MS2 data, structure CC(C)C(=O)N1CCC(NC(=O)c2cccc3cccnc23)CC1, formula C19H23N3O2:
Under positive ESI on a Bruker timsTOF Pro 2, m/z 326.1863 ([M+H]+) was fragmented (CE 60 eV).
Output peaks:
{"ions": [[128.0500,999,"C9H6N+"],[156.0451,418,"C10H6NO+"],[101.0390,124],[77.0389,41,"C6H5+"],[84.0812,38,"C5H10N+"],[155.0605,20,"C10H7N2+"]]}
